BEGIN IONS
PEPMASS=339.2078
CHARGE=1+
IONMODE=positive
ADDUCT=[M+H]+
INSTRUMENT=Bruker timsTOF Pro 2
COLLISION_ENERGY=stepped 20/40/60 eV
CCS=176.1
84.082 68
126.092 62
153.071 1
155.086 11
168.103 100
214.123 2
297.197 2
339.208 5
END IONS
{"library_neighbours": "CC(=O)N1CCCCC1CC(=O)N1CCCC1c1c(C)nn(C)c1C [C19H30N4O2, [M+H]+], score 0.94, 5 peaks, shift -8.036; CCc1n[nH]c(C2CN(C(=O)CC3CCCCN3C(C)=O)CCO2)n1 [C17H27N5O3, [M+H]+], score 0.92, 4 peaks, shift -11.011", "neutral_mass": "338.1994", "formula": "C21H26N2O2", "fragments": "168.103 C9H14NO2+; 155.086 C12H11+; 126.092 C7H12NO+; 84.082 C5H10N+", "diagnostic_ions": "84.082 = tetrahydropyridinium (piperidine type)", "smiles": "CC(=O)N1CCCCC1CC(=O)NCCc1cccc2ccccc12"}
